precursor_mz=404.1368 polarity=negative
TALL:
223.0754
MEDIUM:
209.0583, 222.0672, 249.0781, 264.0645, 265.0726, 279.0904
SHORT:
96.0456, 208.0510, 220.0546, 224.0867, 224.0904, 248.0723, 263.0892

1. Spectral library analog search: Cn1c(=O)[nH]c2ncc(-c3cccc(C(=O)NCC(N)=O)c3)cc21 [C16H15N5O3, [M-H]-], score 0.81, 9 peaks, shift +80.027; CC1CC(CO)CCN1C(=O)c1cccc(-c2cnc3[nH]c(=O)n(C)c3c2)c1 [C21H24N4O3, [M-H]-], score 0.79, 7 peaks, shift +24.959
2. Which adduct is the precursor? [M-H]-
3. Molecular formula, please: C21H19N5O4
4. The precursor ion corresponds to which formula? C21H18N5O4-
5. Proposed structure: Cn1c(=O)[nH]c2ncc(-c3cccc(C(=O)NCC(=O)NCc4ccco4)c3)cc21
6. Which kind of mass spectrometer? Bruker timsTOF Pro 2
7. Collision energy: 60 eV
8. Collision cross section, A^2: 205.1
